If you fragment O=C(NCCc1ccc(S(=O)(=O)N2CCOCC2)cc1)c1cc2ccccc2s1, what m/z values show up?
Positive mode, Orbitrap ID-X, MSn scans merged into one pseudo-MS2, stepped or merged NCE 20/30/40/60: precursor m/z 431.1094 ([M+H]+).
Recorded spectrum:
77.0384 | 0.30 / 86.0598 | 0.43 / 89.0385 | 1.00 / 91.0541 | 0.13
95.0489 | 0.15 / 103.0540 | 0.34 / 121.0646 | 0.15 / 131.0602 | 0.33
133.0106 | 0.42 / 135.0261 | 0.14 / 161.0054 | 1.00 / 167.0160 | 0.56
280.0791 | 0.15 / 296.0738 | 0.09 / 297.0903 | 0.33 / 431.1081 | 0.88
